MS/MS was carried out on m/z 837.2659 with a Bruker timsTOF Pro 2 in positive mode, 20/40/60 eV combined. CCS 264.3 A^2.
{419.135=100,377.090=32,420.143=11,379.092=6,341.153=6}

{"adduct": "[2M+H]+", "formula": "C17H21F3N4O3S"}
